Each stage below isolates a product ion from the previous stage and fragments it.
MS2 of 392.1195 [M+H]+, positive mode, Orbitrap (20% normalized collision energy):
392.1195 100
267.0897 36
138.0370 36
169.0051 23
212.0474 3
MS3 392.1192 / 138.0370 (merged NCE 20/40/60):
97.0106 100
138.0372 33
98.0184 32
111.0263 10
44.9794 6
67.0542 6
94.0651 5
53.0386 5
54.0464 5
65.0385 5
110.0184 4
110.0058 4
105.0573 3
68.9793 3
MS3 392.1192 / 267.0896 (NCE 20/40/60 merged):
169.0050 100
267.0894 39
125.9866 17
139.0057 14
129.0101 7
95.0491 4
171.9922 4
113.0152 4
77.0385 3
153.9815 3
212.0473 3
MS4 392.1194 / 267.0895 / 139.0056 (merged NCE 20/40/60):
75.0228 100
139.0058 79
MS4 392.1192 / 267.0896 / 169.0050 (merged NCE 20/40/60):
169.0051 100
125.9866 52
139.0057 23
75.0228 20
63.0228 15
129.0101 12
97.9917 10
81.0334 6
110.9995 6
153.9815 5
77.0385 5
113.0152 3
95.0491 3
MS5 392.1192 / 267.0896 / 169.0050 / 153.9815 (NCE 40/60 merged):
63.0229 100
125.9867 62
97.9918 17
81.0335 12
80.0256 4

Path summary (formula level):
C19H23ClN3O2S+, minus C12H15ClN2O2 gives C7H8NS+
C19H23ClN3O2S+, minus C6H7NS gives C13H16ClN2O2+, minus C5H10N2 gives C8H6ClO2+, minus CH3 gives C7H3ClO2+
- From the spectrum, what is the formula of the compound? C19H22ClN3O2S
- Structural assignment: COc1ccc(Cl)cc1C(=O)N1CCN(Cc2nc(C3CC3)cs2)CC1
